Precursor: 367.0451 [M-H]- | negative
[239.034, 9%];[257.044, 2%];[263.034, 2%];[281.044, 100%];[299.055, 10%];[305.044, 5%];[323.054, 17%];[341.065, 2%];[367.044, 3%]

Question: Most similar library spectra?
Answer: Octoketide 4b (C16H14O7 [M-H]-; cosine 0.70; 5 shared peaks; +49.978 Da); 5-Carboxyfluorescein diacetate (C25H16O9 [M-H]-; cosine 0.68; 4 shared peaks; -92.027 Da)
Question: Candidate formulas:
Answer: C11H7F3N10S (-1.1 ppm), C10H17ClF3N2O5P (+2.2 ppm), C19H12O8 (-2.3 ppm), C15H20Cl2FO3P (+3.4 ppm); 92 CHNOPSFCl formulas within 5 ppm
Question: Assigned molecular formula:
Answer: C19H12O8
Question: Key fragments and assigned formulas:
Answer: 323.054 C18H11O6-; 299.055 C16H11O6-; 281.044 C16H9O5-
Question: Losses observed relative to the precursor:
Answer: CO2 (carbon dioxide) to 323.054
Question: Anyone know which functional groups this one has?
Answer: carboxylic acid; ester; ketone; benzene ring
Question: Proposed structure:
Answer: CC(=O)Oc1cccc2c1C(=O)c1c(OC(C)=O)cc(C(=O)O)cc1C2=O
Question: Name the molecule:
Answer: Diacerein
Question: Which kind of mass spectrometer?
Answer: Orbitrap ID-X
Question: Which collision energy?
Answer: 20% (normalized)
